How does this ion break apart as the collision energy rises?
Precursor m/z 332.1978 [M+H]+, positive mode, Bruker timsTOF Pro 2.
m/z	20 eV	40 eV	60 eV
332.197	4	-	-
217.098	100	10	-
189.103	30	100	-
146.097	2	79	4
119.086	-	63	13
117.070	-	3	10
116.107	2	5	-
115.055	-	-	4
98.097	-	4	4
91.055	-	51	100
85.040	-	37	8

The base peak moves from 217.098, C12H13N2O2+, at the lowest energy to 91.055, C7H7+, at the highest.
Fragments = 217.098 C12H13N2O2+; 189.103 C11H13N2O+; 146.097 C10H12N+; 119.086 C9H11+; 91.055 C7H7+; 85.040 C3H5N2O+
Formula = C18H25N3O3
Smiles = CC1CCC(O)CN1C(=O)CN1CCC(c2ccccc2)NC1=O
